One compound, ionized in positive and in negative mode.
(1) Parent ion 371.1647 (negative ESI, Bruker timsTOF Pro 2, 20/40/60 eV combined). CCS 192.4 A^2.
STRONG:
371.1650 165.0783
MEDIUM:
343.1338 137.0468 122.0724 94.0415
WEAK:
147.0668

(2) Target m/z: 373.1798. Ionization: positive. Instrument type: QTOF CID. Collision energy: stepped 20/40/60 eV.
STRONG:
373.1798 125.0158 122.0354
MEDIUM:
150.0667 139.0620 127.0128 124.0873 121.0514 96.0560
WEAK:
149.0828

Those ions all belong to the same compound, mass 372.1720 from 371.1647 as [M-H]-, 372.1725 from 373.1798 as [M+H]+.
{"formula": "C20H25ClN4O", "fragments": "from the [M+H]+ precursor, 150.0667 C7H8N3O+; 125.0158 C7H6Cl+; 124.0873 C6H10N3+; 122.0354 C5H4N3O+; 96.0560 C4H6N3+", "smiles": "O=C(NC1CCCCCC1c1ccc(Cl)cc1)c1cnn2c1NCCC2"}
